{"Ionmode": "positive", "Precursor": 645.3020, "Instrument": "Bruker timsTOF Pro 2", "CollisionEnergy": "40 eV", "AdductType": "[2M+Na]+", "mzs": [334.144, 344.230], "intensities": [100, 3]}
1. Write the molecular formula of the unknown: C16H25NO3S
2. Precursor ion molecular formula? C32H50N2NaO6S2+
3. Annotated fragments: 334.144 C16H25NNaO3S+
